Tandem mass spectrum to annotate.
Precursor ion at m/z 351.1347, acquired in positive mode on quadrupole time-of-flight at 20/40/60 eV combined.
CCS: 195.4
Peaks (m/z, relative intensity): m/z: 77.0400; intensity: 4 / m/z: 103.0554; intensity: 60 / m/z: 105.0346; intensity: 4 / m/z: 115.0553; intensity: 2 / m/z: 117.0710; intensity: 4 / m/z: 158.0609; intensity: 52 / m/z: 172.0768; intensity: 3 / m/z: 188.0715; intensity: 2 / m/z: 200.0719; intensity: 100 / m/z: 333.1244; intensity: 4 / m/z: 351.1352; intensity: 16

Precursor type [M+H]+; M(neutral) = 351.1347 - 1.0073 = 350.1274 Da.
Against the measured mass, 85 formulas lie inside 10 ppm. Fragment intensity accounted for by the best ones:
C13H18N8O2S +0.2 ppm, 100%
C17H19FN2O5 -1.1 ppm, 100%
C20H18N2O4 +2.2 ppm, 100%
C15H19ClN6O2 +4.6 ppm, 100%
C18H15FN6O -4.9 ppm, 100%
Rather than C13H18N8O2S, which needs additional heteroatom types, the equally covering C20H18N2O4 is selected (+2.2 ppm, RDBE 13).
Fragments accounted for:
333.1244 C20H17N2O3+, loss of water (H2O)
200.0719 C12H10NO2+, loss of C8H9NO2
172.0768 C11H10NO+, loss of C9H9NO3
158.0609 C10H8NO+, loss of C10H11NO3
105.0346 C7H5O+, loss of C13H14N2O3; benzoyl
77.0400 C6H5+, loss of C14H14N2O4; phenyl
Fragment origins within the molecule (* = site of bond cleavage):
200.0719 *C(=O)CCc1ncc(-c2ccccc2)o1
172.0768 *CCc1ncc(-c2ccccc2)o1
158.0609 *Cc1ncc(-c2ccccc2)o1
105.0346 *C(=O)c1ccc(*)cc1
Compound: COC(=O)c1ccc(NC(=O)CCc2ncc(-c3ccccc3)o2)cc1; Formula: C20H18N2O4
